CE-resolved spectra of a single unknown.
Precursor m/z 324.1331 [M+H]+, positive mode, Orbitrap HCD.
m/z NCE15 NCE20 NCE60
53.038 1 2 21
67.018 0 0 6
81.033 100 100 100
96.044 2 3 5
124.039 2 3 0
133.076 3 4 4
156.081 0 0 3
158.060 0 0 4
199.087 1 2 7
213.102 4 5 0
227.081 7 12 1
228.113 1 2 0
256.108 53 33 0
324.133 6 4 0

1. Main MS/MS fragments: 256.108 C14H14N3O2+; 227.081 C13H11N2O2+; 81.033 C5H5O+; 53.038 C4H5+
2. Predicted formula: C18H17N3O3
3. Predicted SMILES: Cc1ccc(-c2noc(C3CC(=O)N(Cc4ccco4)C3)n2)cc1
